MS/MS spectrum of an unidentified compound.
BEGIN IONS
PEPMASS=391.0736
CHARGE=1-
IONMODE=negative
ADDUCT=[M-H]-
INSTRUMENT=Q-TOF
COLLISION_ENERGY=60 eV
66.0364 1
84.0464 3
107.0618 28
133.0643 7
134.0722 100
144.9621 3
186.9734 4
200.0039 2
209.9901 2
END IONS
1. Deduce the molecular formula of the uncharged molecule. C18H18Cl2N4O2
2. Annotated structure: O=C(Nc1cnc(C2CC2)nc1)N1CCOC(c2ccc(Cl)c(Cl)c2)C1
